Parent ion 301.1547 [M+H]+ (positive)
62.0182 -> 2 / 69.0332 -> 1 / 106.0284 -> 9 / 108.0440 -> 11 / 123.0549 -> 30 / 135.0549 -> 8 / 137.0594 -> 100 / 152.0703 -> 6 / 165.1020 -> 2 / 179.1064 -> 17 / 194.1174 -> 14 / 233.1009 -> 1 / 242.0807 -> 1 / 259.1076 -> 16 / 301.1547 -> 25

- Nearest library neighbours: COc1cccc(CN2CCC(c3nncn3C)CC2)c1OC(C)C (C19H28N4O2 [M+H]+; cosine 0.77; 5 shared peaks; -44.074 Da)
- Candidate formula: C17H20N2O3
- Assign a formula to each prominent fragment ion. 259.1076 C14H15N2O3+, 194.1174 C11H16NO2+, 179.1064 C11H15O2+, 137.0594 C8H9O2+, 123.0549 C6H7N2O+
- Connectivity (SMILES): CCCOc1ccc(CNC(=O)c2cccnc2)cc1OC
- Instrument: Orbitrap ID-X
- Energy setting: NCE 30%
